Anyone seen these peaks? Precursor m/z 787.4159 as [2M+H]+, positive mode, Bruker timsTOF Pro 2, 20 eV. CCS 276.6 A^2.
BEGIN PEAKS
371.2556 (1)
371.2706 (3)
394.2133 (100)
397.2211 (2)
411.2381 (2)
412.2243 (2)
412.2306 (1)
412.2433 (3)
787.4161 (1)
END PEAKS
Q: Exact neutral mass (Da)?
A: 393.2052
Q: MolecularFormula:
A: C23H27N3O3
Q: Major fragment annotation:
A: 394.2133 C23H28N3O3+
